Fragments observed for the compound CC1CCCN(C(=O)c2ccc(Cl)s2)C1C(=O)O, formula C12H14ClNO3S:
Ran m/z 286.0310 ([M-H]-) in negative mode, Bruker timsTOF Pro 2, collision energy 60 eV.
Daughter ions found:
High [over 30%] | 79.972 [C4S-] / 80.980 [C4HS-] / 135.986 [C6H2NOS-] / 190.033 [C10H8NOS-]
Mid [5 to 30%] | 81.975 / 107.967 / 108.975 [C5HOS-] / 120.998 / 150.002 [C7H4NOS-] / 162.002 [C8H4NOS-] / 206.064 [C11H12NOS-]
Low [up to 5%] | 92.978 / 93.988 [C5H2S-] / 109.983 / 116.956 [C4H2ClS-] / 123.016 [C6H5NS-] / 134.008 [C7H4NS-] / 136.024 [C7H6NS-] / 138.002 [C6H4NOS-] / 163.059
